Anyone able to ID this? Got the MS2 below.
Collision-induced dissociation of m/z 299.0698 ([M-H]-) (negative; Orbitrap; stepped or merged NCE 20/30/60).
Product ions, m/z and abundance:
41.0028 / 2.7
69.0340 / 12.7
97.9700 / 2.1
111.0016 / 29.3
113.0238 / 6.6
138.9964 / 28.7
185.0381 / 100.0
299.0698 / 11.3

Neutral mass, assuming [M-H]-: 299.0698 + 1.0073 = 300.0771 Da.
formula_candidates=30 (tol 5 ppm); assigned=C12H16N2O5S; error=-3.1 ppm; rdbe=6
Fragment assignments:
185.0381 C7H9N2O2S-, loss of C5H6O3
138.9964 C5H3N2OS-, loss of C7H12O4
113.0238 C5H5O3-, loss of C7H10N2O2S
111.0016 C4H3N2S-, loss of C8H12O5
69.0340 C4H5O-, loss of C8H10N2O4S
So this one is 5-{[5-(ethoxycarbonyl)-4-methyl-1,3-thiazol-2-yl]amino}-5-oxopentanoic acid, C12H16N2O5S, with SMILES CCOC(=O)c1sc(NC(=O)CCCC(=O)O)nc1C.
